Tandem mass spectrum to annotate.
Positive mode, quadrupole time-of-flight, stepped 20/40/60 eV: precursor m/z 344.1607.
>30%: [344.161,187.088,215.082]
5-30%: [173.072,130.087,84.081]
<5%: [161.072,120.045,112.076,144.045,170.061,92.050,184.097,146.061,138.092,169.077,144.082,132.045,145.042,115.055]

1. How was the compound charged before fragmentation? [M+H]+
2. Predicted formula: C18H21N3O4
3. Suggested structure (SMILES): CC1(C(=O)O)CCN(C(=O)CCCc2nc3ccccc3c(=O)[nH]2)C1
